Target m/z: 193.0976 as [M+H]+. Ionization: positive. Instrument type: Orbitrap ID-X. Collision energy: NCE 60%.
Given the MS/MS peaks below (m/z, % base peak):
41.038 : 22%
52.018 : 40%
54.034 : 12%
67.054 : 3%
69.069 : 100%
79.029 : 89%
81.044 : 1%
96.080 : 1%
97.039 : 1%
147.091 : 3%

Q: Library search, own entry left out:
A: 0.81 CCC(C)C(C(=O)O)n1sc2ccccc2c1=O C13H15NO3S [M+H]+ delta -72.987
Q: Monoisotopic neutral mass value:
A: 192.0899
Q: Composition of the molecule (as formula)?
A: C10H12N2O2
Q: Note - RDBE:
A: 6
Q: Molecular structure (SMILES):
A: O=C(O)c1ccnc(C2CCCC2)n1
Q: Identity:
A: 2-cyclopentylpyrimidine-4-carboxylic acid
